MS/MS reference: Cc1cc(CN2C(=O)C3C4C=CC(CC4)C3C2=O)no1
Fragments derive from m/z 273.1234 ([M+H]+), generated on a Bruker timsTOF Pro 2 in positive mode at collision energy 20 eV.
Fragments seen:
m/z: 105.070 107.086 110.024 162.092 190.087 193.061 273.124
int: 2 4 7 9 70 5 100
